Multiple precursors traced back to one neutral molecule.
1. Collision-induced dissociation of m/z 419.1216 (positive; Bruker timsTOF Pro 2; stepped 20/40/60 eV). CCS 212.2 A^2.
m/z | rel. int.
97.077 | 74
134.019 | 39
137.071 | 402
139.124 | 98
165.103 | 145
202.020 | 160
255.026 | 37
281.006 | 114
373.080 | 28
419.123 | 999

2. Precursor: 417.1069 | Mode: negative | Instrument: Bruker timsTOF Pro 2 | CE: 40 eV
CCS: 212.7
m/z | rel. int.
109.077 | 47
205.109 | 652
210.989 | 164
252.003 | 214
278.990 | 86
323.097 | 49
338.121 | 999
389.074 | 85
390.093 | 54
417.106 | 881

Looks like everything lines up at 418.1143 from 419.1216 as [M+H]+, 418.1142 from 417.1069 as [M-H]- neutral.
formula: C19H22N4O3S2
fragments: from the [M+H]+ precursor, 202.020 C10H6N2OS+; 165.103 C9H13N2O+; 139.124 C8H15N2+; 137.071 C7H9N2O+; 97.077 C5H9N2+
name: 1-ethyl-N-[4-(4-methanesulfonylphenyl)-1,3-thiazol-2-yl]-3-(propan-2-yl)-1H-pyrazole-5-carboxamide
smiles: CCn1nc(C(C)C)cc1C(=O)Nc1nc(-c2ccc(S(C)(=O)=O)cc2)cs1
